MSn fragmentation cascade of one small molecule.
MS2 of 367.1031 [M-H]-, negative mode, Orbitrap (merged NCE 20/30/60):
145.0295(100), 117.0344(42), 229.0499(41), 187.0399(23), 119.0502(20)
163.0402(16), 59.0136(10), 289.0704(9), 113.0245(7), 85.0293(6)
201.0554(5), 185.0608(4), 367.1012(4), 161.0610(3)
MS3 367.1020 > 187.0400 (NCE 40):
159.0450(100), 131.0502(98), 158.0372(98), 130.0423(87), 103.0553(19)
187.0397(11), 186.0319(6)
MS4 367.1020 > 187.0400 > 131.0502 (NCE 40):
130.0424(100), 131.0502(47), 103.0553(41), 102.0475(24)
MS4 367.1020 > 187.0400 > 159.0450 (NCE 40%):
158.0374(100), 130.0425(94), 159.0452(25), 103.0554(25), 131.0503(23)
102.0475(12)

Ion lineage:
C17H19O9- -(C6H12O6)-> C11H7O3- -(C2O2)-> C9H7O-
C17H19O9- -(C6H12O6)-> C11H7O3- -(CO)-> C10H7O2-
Formula	C17H20O9
Class	Phenylpropanoids and polyketides > Cinnamic acids and derivatives > Hydroxycinnamic acids and derivatives
Smiles	CC(=O)OC1C(O)C(CO)OC(O)C1OC(=O)C=Cc1ccc(O)cc1
